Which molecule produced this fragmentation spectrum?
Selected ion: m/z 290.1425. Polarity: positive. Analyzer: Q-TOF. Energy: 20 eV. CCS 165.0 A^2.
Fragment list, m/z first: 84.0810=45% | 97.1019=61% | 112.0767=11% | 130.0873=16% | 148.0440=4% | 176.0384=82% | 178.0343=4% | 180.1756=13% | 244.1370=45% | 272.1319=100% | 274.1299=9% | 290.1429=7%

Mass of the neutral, [M+H]+ basis: 290.1425 - 1.0073 = 289.1352 Da
Formula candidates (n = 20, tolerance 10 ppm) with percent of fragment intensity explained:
C13H23NO4S +1.5 ppm, 97%
C13H20FNO5 +9.2 ppm, 92%
C11H22F3NO2S +10.0 ppm, 91%
Alternative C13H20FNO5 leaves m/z 148.0440 unexplained; C13H23NO4S annotates it as C5H10NO2S+.
Formula C13H23NO4S matches the most product ion signal (+1.5 ppm, 3 rings plus double bonds).
Going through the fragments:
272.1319 C13H22NO3S+, loss of water (H2O)
244.1370 C12H22NO2S+, loss of formic acid (or H2O + CO) (CH2O2)
176.0384 C6H10NO3S+, loss of C7H14O
97.1019 C7H13+, loss of C6H11NO4S
84.0810 C5H10N+, loss of C8H14O4S
Substructures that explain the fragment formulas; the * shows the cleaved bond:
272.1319 *C(=O)C1CN(S(=O)(=O)CC2CCCCC2)CC1C
244.1370 *C1CN(S(=O)(=O)CC2CCCCC2)CC1C
176.0384 *C(=O)C1CN(S(*)(=O)=O)CC1C
97.1019 *CC1CCCCC1
The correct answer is rac-(3R,4R)-1-cyclohexylmethanesulfonyl-4-methylpyrrolidine-3-carboxylic acid, C13H23NO4S, SMILES CC1CN(S(=O)(=O)CC2CCCCC2)CC1C(=O)O.
